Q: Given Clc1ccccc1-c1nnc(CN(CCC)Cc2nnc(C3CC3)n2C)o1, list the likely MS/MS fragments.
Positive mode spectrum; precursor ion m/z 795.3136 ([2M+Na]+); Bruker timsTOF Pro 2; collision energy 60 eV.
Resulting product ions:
strong (>30%): 409.1515
medium (5-30%): 111.0741 136.0861 136.0903
weak (<5%): 207.1597 208.1652 215.1275
Collision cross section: 278.3
